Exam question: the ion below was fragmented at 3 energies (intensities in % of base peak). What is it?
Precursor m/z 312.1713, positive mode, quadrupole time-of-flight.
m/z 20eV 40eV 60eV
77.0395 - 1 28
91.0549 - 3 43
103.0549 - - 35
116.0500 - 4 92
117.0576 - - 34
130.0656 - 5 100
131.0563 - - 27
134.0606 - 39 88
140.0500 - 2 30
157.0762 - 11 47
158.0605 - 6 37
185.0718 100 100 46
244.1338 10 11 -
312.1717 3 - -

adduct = [M+H]+
fragments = 244.1338 C15H18NO2+; 185.0718 C11H9N2O+; 157.0762 C10H9N2+; 140.0500 C10H6N+; 134.0606 C8H8NO+; 117.0576 C8H7N+; 116.0500 C8H6N+; 103.0549 C8H7+
formula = C18H21N3O2
smiles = O=C(c1ccccc1Cn1cccn1)N1C2CCC1C(CO)C2
